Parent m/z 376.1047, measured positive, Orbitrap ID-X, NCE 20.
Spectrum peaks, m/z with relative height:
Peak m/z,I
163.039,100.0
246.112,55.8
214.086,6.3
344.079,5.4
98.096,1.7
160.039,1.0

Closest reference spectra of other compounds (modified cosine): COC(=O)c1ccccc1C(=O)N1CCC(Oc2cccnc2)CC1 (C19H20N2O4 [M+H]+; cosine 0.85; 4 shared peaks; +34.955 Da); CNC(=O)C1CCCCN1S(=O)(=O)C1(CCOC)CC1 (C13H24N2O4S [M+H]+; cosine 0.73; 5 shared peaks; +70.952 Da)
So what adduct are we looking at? [M+H]+
Elemental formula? C18H18ClN3O4
Determine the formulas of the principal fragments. 344.079 C17H15ClN3O3+; 246.112 C14H16NO3+; 214.086 C13H12NO2+; 163.039 C9H7O3+
Can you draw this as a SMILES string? c1cccc(C(=O)OC)c1C(=O)N1CCCC(Oc2ncc(Cl)cn2)C1
